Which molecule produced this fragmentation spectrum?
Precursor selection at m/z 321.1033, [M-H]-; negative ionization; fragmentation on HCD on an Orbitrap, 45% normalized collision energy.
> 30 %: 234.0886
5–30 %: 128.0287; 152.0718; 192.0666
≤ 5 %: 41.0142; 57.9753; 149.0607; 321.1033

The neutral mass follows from [M-H]- as 321.1033 + 1.0073 = 322.1106 Da.
Searched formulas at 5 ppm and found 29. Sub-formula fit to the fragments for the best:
C14H18N4O3S +1.9 ppm, 100%
C11H22ClF3N2OS +3.8 ppm, 100%
C9H19ClN8OS +4.6 ppm, 100%
Equal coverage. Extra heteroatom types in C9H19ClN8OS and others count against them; C14H18N4O3S stands (+1.9 ppm, RDBE 8).
Reading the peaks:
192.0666 C10H10NO3-, loss of C4H7N3S
152.0718 C8H10NO2-, loss of C6H7N3OS
149.0607 C9H9O2-, loss of C5H8N4OS
128.0287 C4H6N3S-, loss of C10H11NO3
41.0142 CHN2-, loss of C13H16N2O3S
Fragments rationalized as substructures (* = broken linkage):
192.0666 *C(=O)CN1C(=O)C2CCCCC2C1=O
152.0718 *N1C(=O)C2CCCCC2C1=O
128.0287 *Nc1nnc(CC)s1
Solution: 2-(1,3-dioxo-octahydro-1H-isoindol-2-yl)-N-(5-ethyl-1,3,4-thiadiazol-2-yl)acetamide (C14H18N4O3S), SMILES CCc1nnc(NC(=O)CN2C(=O)C3CCCCC3C2=O)s1.
The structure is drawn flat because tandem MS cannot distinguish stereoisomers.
